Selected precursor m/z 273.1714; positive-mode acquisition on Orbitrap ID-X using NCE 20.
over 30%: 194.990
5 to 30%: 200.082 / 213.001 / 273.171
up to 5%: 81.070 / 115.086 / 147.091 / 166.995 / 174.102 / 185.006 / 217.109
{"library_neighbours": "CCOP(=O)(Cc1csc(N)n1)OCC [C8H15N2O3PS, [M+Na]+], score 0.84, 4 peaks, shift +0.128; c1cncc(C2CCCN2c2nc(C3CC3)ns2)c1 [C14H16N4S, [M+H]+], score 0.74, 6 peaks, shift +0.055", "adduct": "[M+H]+", "neutral_mass": "272.1637", "formula": "C15H20N4O"}
